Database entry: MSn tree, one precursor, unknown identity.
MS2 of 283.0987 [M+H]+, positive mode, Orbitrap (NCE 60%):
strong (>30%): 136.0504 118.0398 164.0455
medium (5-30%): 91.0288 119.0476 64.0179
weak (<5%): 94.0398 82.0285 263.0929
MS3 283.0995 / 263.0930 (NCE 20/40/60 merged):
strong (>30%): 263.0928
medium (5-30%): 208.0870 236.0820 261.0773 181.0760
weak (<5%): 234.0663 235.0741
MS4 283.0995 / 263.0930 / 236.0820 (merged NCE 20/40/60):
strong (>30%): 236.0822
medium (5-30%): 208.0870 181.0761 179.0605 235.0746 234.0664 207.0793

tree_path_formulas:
C15H12FN4O+, minus FH gives C15H11N4O+, minus CHN gives C14H10N3O+
Chemical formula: C15H11FN4O
Report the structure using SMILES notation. O=C(c1ccnc2nc[nH]c12)N1CCc2ccc(F)cc21
Proper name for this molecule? 6-fluoro-1-{3H-imidazo[4,5-b]pyridine-7-carbonyl}-2,3-dihydro-1H-indole
